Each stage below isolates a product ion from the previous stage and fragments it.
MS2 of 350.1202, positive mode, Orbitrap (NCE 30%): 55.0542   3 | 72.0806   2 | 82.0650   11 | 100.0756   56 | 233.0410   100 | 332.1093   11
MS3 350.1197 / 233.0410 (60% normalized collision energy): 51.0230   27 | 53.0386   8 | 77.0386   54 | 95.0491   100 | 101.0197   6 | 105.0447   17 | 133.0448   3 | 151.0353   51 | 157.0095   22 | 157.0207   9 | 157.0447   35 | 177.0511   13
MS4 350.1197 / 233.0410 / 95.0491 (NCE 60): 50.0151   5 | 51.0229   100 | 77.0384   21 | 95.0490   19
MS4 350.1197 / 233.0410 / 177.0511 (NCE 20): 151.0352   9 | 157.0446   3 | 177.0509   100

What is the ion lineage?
C18H18F2NO4+, minus C5H11NO2 gives C13H7F2O2+, minus C7F2O gives C6H7O+
C18H18F2NO4+, minus C5H11NO2 gives C13H7F2O2+, minus C2O2 gives C11H7F2+
1. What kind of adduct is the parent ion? [M+H]+
2. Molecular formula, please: C18H17F2NO4
3. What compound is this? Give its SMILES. O=C(c1cc(F)c(Oc2ccccc2)c(F)c1)N1CC(O)CC1CO
